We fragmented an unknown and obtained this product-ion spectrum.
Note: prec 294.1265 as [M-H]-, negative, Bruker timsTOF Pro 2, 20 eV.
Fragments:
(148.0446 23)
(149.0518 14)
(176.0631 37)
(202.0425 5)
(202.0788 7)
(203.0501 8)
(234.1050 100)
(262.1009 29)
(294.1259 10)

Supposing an [M-H]- ion, M works out to 294.1265 + 1.0073 = 295.1338 Da.
formula_candidates=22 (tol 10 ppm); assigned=C14H18FN3O3; error=+1.9 ppm; rdbe=7
Can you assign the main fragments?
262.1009 C13H13FN3O2-, loss of methanol (CH4O)
234.1050 C12H13FN3O-, loss of C2H4O2
202.0788 C11H9FN3-, loss of C3H8O3
202.0425 C10H5FN3O-, loss of C4H12O2
176.0631 C9H7FN3-, loss of C5H10O3
149.0518 C8H6FN2-, loss of C6H11NO3
148.0446 C8H5FN2-, loss of C6H12NO3
Record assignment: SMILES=COCCN(CC(=O)OC)Cc1nc2c(F)cccc2[nH]1; formula=C14H18FN3O3
